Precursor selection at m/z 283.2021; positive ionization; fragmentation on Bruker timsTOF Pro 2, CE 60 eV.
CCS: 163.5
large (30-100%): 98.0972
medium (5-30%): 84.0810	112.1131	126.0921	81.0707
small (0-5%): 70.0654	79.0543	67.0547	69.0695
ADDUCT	[M+H]+
CANDIDATE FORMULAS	C8H26N8OS (-0.7 ppm), C15H26N2O3 (+1.7 ppm), C10H27ClN6O (+4.7 ppm), C8H23FN8O2 (+7.2 ppm), C15H29ClF2 (+7.9 ppm); 10 CHNOPSFCl formulas within 10 ppm
FORMULA	C15H26N2O3
RDBE	4
SMILES	O=C1CCCCCN1CC(=O)N1CCCCC1CCO
